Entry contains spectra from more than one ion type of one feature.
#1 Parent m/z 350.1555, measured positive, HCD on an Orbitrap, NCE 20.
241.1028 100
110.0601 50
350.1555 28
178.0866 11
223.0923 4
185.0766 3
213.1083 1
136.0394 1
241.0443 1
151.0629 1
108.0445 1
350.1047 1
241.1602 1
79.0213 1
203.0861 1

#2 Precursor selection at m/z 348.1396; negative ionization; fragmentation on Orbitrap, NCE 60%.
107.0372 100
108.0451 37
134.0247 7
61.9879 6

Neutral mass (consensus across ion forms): 349.1482 from 350.1555 as [M+H]+, 349.1469 from 348.1396 as [M-H]-
Anyone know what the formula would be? C22H20FNO2. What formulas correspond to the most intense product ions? from the [M-H]- precursor, 134.0247 C7H4NO2-; 108.0451 C6H6NO-; 107.0372 C6H5NO-. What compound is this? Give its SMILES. O=C(CCCc1ccc(-c2ccccc2F)cc1)Nc1ccc(O)cc1. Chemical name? CMPD1.
